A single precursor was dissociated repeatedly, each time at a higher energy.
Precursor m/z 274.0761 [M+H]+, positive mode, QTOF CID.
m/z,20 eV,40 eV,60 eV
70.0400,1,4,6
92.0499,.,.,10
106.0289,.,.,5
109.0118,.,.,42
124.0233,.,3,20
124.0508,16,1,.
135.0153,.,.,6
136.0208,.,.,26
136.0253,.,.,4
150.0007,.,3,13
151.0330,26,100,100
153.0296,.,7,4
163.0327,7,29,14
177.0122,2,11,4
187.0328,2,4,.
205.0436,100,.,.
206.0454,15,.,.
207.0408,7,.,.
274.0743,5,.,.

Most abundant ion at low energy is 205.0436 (C10H9N2OS+); at high energy it is 151.0330 (C7H7N2S+).
Formula	C12H11N5OS
Smiles	O=C(CCn1cncn1)Nc1nc2ccccc2s1
